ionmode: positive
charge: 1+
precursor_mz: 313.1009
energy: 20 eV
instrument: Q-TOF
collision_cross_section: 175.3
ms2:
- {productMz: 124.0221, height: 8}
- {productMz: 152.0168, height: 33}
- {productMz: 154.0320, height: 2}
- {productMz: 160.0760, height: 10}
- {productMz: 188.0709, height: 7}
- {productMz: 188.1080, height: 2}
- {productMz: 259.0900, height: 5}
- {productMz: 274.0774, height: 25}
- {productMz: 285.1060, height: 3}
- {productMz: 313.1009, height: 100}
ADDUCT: [M+H]+
CANDIDATE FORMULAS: C17H16N2O2S (+1.2 ppm), C8H16F4N2O6 (-2.6 ppm), C12H16F4N2OS (+5.4 ppm), C9H14F6N2O3 (+8.8 ppm), C14H20N2O2S2 (-9.6 ppm); 57 CHNOPSFCl formulas within 10 ppm
FORMULA: C17H16N2O2S
PRECURSOR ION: C17H17N2O2S+
SMILES: C#CCOc1ccc(N(C)C(=O)c2scnc2C2CC2)cc1
